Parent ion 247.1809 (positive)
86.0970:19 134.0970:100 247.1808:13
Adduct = [M+H]+
Formula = C15H22N2O
Fragments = 134.0970 C9H12N+; 86.0970 C5H12N+
Smiles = Cc1cc(C)cc(NCC(=O)N2CCCCC2)c1
Instrument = Bruker timsTOF Pro 2
Collision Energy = 20 eV
Ccs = 165.5
